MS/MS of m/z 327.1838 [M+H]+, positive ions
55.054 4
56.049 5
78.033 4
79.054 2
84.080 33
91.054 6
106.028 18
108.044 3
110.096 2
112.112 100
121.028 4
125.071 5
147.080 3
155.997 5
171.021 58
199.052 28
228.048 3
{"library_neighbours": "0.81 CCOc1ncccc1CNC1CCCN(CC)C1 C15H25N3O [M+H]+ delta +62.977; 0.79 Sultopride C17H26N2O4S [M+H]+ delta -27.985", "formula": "C17H27ClN2O2", "diagnostic_ions": "91.054 = benzyl/tropylium", "smiles": "CCOc1cc(CNCC2CCCN2CC)cc(Cl)c1OC", "instrument": "Orbitrap ID-X", "collision_energy": "NCE 60%"}
